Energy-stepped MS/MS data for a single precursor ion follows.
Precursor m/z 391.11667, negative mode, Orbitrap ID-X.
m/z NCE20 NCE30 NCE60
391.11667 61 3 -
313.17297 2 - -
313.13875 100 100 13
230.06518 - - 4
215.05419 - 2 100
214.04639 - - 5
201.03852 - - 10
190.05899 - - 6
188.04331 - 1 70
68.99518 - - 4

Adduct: [M-H]-
Fragments: 313.13875 C13H16F3N6-
Formula: C14H19F3N6O2S
Smiles: Cc1c(NCC2CCCN2S(C)(=O)=O)nn2c(C(F)(F)F)nnc2c1C
